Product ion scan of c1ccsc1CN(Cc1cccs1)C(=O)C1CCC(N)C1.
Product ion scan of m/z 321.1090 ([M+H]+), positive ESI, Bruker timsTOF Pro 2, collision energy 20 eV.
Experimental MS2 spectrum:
large: m/z 321.109 [C16H21N2OS2+] / 210.041 [C10H12NS2+] / 97.011 [C5H5S+]
medium: m/z 112.076 [C6H10NO+]
small: m/z 212.037 / 208.079 [C11H14NOS+] / 193.015 [C10H9S2+] / 124.077 [C7H10NO+] / 112.022 [C5H6NS+] / 99.007
CCS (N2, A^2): 174.7
